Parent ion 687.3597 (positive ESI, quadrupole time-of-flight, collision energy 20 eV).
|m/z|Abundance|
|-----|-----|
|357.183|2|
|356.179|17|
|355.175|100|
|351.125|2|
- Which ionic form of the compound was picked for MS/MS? [2M+Na]+
- Enter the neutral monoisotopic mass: 332.1848
- Formula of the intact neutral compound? C17H24N4O3
